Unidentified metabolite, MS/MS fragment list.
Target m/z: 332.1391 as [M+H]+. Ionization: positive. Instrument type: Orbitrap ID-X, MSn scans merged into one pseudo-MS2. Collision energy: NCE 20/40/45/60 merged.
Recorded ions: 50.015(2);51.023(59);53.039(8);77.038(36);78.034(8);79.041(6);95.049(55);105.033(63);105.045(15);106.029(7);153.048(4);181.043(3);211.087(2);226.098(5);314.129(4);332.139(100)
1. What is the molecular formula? C20H17N3O2
2. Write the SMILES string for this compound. Cc1cc(NC(=O)c2ccncc2)ccc1NC(=O)c1ccccc1
